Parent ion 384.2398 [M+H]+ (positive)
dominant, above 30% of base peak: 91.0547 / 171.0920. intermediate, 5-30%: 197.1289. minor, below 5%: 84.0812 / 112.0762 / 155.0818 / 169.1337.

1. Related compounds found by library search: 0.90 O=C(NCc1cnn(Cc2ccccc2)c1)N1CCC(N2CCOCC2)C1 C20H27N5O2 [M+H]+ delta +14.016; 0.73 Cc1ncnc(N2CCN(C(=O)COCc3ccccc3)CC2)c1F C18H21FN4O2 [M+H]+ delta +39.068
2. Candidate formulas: C21H29N5O2 (+1.0 ppm), C19H28F3N5 (+7.4 ppm), C18H30F5N3 (-9.0 ppm); 34 CHNOPSFCl formulas within 10 ppm
3. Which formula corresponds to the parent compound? C21H29N5O2
4. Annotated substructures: amide; urea; benzene ring; piperidine; pyrazole
5. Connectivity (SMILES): CC(C)NC(=O)C1CCCN(C(=O)NCc2cnn(Cc3ccccc3)c2)C1
6. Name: (3R)-N1-[(1-benzyl-1H-pyrazol-4-yl)methyl]-N3-(propan-2-yl)piperidine-1,3-dicarboxamide
7. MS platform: Bruker timsTOF Pro 2
8. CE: 40 eV
9. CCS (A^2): 199.3
